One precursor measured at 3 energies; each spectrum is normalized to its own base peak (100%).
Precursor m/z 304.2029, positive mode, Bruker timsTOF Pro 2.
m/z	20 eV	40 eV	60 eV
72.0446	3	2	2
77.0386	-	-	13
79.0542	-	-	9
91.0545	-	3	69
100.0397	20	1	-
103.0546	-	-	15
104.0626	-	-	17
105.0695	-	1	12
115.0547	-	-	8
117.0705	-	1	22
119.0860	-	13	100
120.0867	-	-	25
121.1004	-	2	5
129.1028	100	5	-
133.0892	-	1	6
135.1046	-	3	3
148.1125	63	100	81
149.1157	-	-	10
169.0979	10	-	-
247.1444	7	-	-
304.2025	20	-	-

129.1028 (C6H13N2O+) dominates at low energy and 119.0860 (C9H11+) at high energy.
Adduct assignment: [M+H]+
Top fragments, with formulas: 169.0979 C8H13N2O2+; 148.1125 C10H14N+; 129.1028 C6H13N2O+; 119.0860 C9H11+; 117.0705 C9H9+; 105.0695 C8H9+; 104.0626 C8H8+; 103.0546 C8H7+
Chemical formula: C17H25N3O2
Inferred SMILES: Cc1cc(C)c(NCC(=O)N(C)CC(=O)NC2CC2)c(C)c1
